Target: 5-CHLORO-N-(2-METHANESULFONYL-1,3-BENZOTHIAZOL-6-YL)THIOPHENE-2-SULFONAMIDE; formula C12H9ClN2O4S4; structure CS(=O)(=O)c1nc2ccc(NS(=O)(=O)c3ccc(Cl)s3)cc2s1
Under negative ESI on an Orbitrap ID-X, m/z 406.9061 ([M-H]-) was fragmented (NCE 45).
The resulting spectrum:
57.975 (19%) 78.985 (7%) [CH3O2S-] 94.983 (41%) 215.994 (7%) 226.974 (11%) 227.981 (100%) 228.989 (19%) 236.947 (32%) 243.005 (7%) 263.958 (23%)
292.951 (17%) [C11H5N2O2S3-] 306.967 (8%) 327.920 (22%) [C11H5ClN2O2S3-] 328.928 (66%) [C11H6ClN2O2S3-] 342.944 (18%) 406.906 (38%) [C12H8ClN2O4S4-]
